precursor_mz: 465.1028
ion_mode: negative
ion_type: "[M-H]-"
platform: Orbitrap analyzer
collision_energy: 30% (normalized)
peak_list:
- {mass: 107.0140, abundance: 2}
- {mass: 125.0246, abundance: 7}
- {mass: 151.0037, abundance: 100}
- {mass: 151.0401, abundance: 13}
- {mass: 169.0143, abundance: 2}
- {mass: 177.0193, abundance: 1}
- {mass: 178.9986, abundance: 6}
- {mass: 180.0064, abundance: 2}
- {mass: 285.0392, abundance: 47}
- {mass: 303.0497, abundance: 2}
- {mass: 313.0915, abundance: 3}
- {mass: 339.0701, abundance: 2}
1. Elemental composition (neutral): C21H22O12
2. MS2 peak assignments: 285.0392 C15H9O6-; 178.9986 C8H3O5-; 151.0401 C8H7O3-; 151.0037 C7H3O4-; 125.0246 C6H5O3-
3. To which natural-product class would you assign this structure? Shikimates and Phenylpropanoids; Flavonoids; Dihydroflavonols
4. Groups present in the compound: ketone, phenol, alcohol, glycoside, benzene ring
5. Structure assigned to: Taxifolin-3-glucoside
6. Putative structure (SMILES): O=C1c2c(O)cc(O)cc2OC(c2ccc(O)c(O)c2)C1OC1OC(CO)C(O)C(O)C1O
